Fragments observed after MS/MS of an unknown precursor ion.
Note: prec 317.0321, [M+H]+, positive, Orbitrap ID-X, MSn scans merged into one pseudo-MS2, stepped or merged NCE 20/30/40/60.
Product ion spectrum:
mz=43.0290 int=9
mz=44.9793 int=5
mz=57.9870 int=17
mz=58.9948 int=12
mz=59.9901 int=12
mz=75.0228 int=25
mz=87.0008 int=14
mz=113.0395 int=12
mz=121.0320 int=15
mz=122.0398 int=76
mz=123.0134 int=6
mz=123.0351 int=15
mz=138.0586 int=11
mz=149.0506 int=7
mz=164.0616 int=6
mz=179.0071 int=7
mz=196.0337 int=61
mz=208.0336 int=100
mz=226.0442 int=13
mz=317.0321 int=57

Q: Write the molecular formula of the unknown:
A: C14H9FN4S2
Q: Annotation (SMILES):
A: Fc1ccc(-c2nnc3n2N=C(c2cccs2)CS3)cc1
